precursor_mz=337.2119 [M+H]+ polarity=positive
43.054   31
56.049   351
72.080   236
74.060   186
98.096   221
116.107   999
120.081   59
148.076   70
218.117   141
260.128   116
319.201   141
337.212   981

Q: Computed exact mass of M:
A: 336.2049
Q: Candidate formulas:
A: C16H30F2N2OS (-0.2 ppm), C18H28N2O4 (-0.8 ppm), C19H29FN2S (+3.2 ppm), C11H25FN8O3 (+3.7 ppm), C11H25F5N6 (-4.3 ppm); 13 CHNOPSFCl formulas within 5 ppm
Q: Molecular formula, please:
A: C18H28N2O4
Q: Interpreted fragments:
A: 116.107 C6H14NO+; 98.096 C6H12N+; 74.060 C3H8NO+; 72.080 C4H10N+; 56.049 C3H6N+
Q: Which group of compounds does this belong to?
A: Carbonyl compounds
Q: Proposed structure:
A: CCCC(=O)Nc1ccc(OCC(O)CNC(C)C)c(C(C)=O)c1
Q: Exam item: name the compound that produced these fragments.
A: acebutolol
Q: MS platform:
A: Orbitrap ID-X, MSn scans merged into one pseudo-MS2
Q: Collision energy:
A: merged NCE 20/30/40/60
